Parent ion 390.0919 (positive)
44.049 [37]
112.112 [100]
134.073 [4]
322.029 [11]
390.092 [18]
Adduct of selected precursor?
[M+H]+
Candidate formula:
C16H24INO2
Fragment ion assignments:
322.029 C11H17INO2+; 134.073 C9H10O+; 112.112 C7H14N+; 44.049 C2H6N+
Functional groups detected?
secondary amine; benzene ring
What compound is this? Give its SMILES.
c1(OCCOCCNC2CCCC2)ccc(C)cc1I
Instrument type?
Orbitrap ID-X
CE:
30% (normalized)
